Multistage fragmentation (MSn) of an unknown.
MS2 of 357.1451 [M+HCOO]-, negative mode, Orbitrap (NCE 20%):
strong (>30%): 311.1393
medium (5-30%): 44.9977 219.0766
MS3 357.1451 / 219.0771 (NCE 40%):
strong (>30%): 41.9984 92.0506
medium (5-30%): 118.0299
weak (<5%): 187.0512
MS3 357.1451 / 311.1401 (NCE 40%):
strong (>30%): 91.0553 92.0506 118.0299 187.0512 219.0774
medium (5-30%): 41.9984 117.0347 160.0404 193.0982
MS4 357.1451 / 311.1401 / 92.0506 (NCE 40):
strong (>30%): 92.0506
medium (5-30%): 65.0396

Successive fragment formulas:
C19H21N2O5-, minus C8H10O2 gives C11H11N2O3-
C19H21N2O5-, minus CH2O2 gives C18H19N2O3-, minus C12H13NO3 gives C6H6N-
1. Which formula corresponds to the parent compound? C18H20N2O3
2. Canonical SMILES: c1(C(=O)NCCOC)cccc(NC(=O)Cc2ccccc2)c1
